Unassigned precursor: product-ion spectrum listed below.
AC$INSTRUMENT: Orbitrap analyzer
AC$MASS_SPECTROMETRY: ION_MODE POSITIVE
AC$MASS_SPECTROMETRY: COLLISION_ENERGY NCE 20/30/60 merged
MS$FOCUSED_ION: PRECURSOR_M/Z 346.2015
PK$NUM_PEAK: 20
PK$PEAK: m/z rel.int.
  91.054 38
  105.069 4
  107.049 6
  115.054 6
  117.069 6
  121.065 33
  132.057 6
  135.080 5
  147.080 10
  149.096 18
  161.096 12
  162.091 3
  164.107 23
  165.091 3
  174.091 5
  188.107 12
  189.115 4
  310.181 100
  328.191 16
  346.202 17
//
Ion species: [M+H]+
Write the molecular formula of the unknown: C20H27NO4
SMILES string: COc1ccc(C(O)C(C)NC(C)C(O)c2ccc(OC)cc2)cc1
Compound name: 2-{[2-hydroxy-2-(4-methoxyphenyl)-1-methylethyl]amino}-1-(4-methoxyphenyl)-1-propanol
